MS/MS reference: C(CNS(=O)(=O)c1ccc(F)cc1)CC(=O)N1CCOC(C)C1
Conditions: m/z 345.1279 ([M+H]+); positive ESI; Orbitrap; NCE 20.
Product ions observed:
medium: 158.9911; 244.0439; 345.1277. large: 102.0912; 170.1176.
